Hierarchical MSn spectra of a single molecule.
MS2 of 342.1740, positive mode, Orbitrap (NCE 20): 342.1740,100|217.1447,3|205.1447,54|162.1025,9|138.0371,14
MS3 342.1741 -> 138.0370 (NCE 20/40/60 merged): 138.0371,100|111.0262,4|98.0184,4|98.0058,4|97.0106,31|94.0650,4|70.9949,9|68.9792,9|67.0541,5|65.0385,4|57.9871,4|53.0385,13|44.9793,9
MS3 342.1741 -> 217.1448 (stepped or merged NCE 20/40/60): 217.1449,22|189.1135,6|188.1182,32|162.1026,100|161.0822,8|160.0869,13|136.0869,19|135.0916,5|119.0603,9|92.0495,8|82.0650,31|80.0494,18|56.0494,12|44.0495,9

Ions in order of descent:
C18H24N5S+ -(C11H16N4)-> C7H8NS+
C18H24N5S+ -(C6H7NS)-> C12H17N4+
1. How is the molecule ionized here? [M+H]+
2. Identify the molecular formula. C18H23N5S
3. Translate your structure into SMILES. c1cc(N2CCN(Cc3nc4c(s3)CCC4)CC2)nnc1C1CC1
